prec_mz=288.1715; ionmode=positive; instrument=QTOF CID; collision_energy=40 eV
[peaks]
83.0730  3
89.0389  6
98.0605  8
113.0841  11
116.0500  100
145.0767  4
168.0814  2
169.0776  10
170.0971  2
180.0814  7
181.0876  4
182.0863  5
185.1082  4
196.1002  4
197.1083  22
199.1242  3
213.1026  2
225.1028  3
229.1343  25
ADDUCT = [M+H]+
NEUTRAL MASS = 287.1634
PRECURSOR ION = C16H22N3O2+
FRAGMENTS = 229.1343 C14H17N2O+, 197.1083 C13H13N2+, 180.0814 C13H10N+, 169.0776 C11H9N2+, 116.0500 C8H6N+, 113.0841 C6H11NO+, 98.0605 C5H8NO+, 89.0389 C7H5+
FORMULA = C16H21N3O2
RDBE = 8
GROUPS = amide; methoxy; tertiary amine; nitrile; benzene ring; pyrrolidine
SMILES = CNC(=O)C1(COC)CCCN1Cc1ccccc1C#N
